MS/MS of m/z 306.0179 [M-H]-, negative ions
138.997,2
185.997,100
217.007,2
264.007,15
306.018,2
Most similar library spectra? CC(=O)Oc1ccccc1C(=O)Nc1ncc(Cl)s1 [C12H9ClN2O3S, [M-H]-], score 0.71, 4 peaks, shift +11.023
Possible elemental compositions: C10H6ClF4N5 (+1.3 ppm), C10H11FNO7P (-1.8 ppm), C12H9N3O5S (-3.6 ppm), C7H8Cl2FN9 (-3.9 ppm), C10H8F3N3O3S (+4.3 ppm); 33 CHNOPSFCl formulas within 5 ppm
Anyone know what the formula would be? C12H9N3O5S
What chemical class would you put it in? Benzenoids > Benzene and substituted derivatives > Benzoic acids and derivatives
SMILES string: c1cccc(C(=O)Nc2ncc([N+](=O)[O-])s2)c1OC(C)=O
What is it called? Nitazoxanide
MS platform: Orbitrap ID-X
CE: NCE 15
